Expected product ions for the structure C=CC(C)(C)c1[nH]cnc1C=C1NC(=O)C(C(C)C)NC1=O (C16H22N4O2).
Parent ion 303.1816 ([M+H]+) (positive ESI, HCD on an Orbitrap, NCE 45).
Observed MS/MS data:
108.056[12] C5H6N3+,134.071[14],147.092[22] C9H11N2+,149.108[19],159.092[27] C10H11N2+,176.119[100] C10H14N3+,235.119[22] C11H15N4O2+,245.104[25] C12H13N4O2+
